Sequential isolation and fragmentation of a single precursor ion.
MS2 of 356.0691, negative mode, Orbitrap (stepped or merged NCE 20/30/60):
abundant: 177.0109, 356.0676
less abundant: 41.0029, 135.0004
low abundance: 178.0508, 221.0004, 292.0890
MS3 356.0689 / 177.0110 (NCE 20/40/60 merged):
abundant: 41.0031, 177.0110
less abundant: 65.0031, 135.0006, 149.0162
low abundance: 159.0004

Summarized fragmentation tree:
C19H15ClNO4-, minus C9H9NO3 gives C10H6ClO-
PRECURSOR_TYPE: [M-H]-. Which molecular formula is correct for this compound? C19H16ClNO4. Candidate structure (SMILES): COc1cc(NC(=O)c2ccc(-c3ccc(Cl)cc3)o2)cc(OC)c1.
